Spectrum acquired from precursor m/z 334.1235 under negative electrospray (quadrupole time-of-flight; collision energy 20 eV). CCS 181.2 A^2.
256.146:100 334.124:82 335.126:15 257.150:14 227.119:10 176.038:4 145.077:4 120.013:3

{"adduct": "[M-H]-", "formula": "C16H21N3O3S", "fragments": "256.146 C15H18N3O-; 227.119 C14H15N2O-; 176.038 C6H10NO3S-; 145.077 C9H9N2-", "smiles": "Cn1ccc2ccc(NC(=O)C3CCCN(S(C)(=O)=O)C3)cc21"}
